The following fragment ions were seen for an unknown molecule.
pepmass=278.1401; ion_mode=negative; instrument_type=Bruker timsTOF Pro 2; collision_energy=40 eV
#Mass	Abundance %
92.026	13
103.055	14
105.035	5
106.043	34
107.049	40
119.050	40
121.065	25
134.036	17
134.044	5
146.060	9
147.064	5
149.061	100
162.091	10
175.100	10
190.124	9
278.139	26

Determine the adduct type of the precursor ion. [M-H]-
Give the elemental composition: C15H21NO4
Candidate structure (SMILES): CCC(C(=O)O)N1CCOC(c2cccc(OC)c2)C1
